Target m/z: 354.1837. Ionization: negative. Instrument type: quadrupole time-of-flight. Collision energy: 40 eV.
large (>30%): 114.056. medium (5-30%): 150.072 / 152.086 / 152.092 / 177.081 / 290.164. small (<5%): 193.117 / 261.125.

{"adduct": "[M+HCOO]-", "neutral_mass": "309.1853", "fragments": "152.086 C9H11FN-, 150.072 C9H9FN-, 114.056 C5H8NO2-", "formula": "C16H24FN3O2", "smiles": "CCC(CO)NC(=O)NC1CCCN(c2cccc(F)c2)C1", "name": "1-[1-(3-fluorophenyl)piperidin-3-yl]-3-[(2S)-1-hydroxybutan-2-yl]urea"}
